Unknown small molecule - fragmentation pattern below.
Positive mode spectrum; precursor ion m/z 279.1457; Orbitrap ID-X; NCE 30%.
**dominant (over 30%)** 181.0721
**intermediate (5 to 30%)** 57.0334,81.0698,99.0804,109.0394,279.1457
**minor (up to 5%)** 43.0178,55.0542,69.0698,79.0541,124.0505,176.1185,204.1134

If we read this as [M+H]+, the neutral should be 279.1457 - 1.0073 = 278.1384 Da.
My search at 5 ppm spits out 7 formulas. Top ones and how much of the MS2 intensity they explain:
C13H18N4O3 +1.9 ppm, 100%
C10H19FN4O4 -2.2 ppm, 34%
C13H26O2S2 +3.6 ppm, 92%
C8H19ClN8O +5.0 ppm, 94%
Of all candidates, C13H18N4O3 explains the product ions best (+1.9 ppm, RDBE 7).
Major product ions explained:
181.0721 C7H9N4O2+, loss of C6H10O
99.0804 C6H11O+, loss of C7H8N4O2
81.0698 C6H9+, loss of C7H10N4O3
57.0334 C3H5O+, loss of C10H14N4O2
43.0178 C2H3O+, loss of C11H16N4O2
Explained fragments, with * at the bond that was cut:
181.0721 *n1cnc2c1c(=O)n(C)c(=O)n2C
99.0804 *CC1CCCOC1
In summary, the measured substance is C1OCCCC1Cn1cnc2c1c(=O)n(C)c(=O)n2C, of composition C13H18N4O3.
